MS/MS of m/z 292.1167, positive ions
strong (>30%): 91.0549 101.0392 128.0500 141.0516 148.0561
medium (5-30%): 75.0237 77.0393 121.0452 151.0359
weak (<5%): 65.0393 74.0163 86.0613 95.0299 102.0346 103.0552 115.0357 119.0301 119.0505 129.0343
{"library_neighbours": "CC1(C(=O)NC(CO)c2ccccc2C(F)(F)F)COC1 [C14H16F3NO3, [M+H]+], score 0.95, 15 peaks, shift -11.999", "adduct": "[M+H]+", "formula": "C13H16F3NO3", "smiles": "CC(C)(O)C(=O)NC(CO)c1ccccc1C(F)(F)F", "instrument": "Bruker timsTOF Pro 2", "collision_energy": "60 eV"}
